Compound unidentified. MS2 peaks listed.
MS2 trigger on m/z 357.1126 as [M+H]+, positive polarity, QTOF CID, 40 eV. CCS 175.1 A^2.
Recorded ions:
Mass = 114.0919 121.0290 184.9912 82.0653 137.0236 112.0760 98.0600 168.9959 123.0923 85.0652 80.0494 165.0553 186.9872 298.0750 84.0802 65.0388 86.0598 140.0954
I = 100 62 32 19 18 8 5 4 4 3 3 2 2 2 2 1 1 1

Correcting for [M+H]+, the parent compound comes out at 357.1126 - 1.0073 = 356.1053 Da.
Mass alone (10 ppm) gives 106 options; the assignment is C15H20N2O6S, error +3.1 ppm, RDBE 7.
Sub-formulas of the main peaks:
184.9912 C7H5O4S+, loss of C8H16N2O2
121.0290 C7H5O2+, loss of C8H16N2O4S
114.0919 C6H12NO+, loss of C9H9NO5S
112.0760 C6H10NO+, loss of C9H11NO5S
82.0653 C5H8N+, loss of C10H13NO6S
Suggested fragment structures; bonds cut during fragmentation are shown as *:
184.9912 *S(=O)(=O)c1ccc2c(c1)OCO2
121.0290 *c1ccc2c(c1)OCO2
114.0919 *N1CCCC1(*)COC
112.0760 *N1CCCC1(*)COC
Our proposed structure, CNC(=O)C1(COC)CCCN1S(=O)(=O)c1ccc2c(c1)OCO2, matches the formula C15H20N2O6S.
